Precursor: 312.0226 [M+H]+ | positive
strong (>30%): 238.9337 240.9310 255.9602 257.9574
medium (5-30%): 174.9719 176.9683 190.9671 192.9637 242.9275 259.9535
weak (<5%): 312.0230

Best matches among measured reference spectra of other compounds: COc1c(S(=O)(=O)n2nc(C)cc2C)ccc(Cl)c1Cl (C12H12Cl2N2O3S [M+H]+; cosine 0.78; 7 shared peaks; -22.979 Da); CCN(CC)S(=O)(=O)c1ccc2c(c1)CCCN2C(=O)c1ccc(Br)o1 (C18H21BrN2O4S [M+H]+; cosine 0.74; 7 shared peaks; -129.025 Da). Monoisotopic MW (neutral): 311.0150. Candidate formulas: C6H12ClF2N3O5S (-0.3 ppm), C10H7ClFN7S (-1.0 ppm), C11H15Cl2NO3S (+1.1 ppm), C6H13F3N3O2PS2 (+4.6 ppm), C8H14ClF3NO2PS (+9.6 ppm); 77 CHNOPSFCl formulas within 10 ppm. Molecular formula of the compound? C11H15Cl2NO3S. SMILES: S(=O)(=O)(NCC(C)C)c1cc(Cl)c(OC)cc1Cl. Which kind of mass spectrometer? Bruker timsTOF Pro 2. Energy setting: 20 eV. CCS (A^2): 164.6.
